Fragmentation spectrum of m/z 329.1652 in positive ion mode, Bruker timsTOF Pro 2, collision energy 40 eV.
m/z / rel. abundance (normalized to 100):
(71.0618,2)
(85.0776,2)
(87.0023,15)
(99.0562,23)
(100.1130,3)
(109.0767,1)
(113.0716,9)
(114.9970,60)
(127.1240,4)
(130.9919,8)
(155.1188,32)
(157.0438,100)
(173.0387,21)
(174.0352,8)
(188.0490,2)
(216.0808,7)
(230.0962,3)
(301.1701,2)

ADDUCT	[M+H]+
FORMULA	C14H24N4O3S
SMILES	CC(C)CN1CCN(S(=O)(=O)c2cn(C(C)C)cn2)CC1=O
